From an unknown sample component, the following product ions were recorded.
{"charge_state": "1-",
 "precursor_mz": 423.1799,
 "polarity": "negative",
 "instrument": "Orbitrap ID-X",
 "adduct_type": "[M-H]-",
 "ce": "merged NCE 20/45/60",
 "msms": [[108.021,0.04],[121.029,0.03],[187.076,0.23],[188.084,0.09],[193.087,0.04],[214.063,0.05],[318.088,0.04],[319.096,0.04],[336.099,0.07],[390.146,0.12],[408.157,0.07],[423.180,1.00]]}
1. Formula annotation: C25H28O6
2. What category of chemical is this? Stilbenes
3. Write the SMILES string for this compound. c1(C(=O)Cc2ccc3c(c2OC)C=CC(C)(C)O3)cc2c(cc1O)OC(C)(C)C(O)C2
4. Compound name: Dihydromunduletone
